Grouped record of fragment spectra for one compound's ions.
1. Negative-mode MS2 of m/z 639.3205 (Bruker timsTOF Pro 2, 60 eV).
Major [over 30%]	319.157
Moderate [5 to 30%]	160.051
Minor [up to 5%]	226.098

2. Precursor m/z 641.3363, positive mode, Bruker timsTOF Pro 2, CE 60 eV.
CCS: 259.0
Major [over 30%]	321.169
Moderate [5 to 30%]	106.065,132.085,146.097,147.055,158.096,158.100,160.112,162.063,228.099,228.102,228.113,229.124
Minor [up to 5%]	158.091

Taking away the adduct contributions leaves 320.1639 from 639.3205 as [2M-H]-, 320.1645 from 641.3363 as [2M+H]+.
Assigned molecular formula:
C19H20N4O
Main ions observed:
from the [2M-H]- precursor, 319.157 C19H19N4O-; 226.098 C13H12N3O-; 160.051 C8H6N3O-
Annotated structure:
O=c1[nH]c(NCC2CCN(c3ccccc3)C2)nc2ccccc12
